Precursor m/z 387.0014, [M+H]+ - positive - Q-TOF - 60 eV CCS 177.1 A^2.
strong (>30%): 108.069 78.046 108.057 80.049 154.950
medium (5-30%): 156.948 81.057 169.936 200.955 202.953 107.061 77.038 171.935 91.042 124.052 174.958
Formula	C14H15BrN2O4S
Groups	methoxy, aniline nitrogen, sulfonamide, benzene ring, pyridine, aryl bromide
Smiles	COc1cc(S(=O)(=O)Nc2ncccc2C)c(OC)cc1Br
Name	4-bromo-2,5-dimethoxy-N-(3-methylpyridin-2-yl)benzene-1-sulfonamide
